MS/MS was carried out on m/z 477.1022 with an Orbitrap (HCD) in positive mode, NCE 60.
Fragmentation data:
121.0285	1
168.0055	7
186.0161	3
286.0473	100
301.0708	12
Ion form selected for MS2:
[M+H]+
Formulas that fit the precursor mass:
C22H20O12 (-1.2 ppm), C25H23Cl2FO4 (-1.7 ppm), C15H25FN2O10S2 (+3.1 ppm); 236 CHNOPSFCl formulas within 5 ppm
Q: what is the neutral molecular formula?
C22H20O12
Assign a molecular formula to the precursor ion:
C22H21O12+
What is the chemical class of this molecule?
Phenylpropanoids and polyketides > Flavonoids > Flavonoid glycosides
Structure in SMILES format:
COc1c(OC2OC(C(=O)O)C(O)C(O)C2O)cc2oc(-c3ccc(O)cc3)cc(=O)c2c1O
Identify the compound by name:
6-O-Methylscutellarin
